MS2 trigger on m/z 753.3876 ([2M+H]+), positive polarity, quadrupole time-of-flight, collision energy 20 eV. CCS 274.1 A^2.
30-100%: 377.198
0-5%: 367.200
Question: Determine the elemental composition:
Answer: C22H24N4O2
Question: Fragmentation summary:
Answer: 377.198 C22H25N4O2+
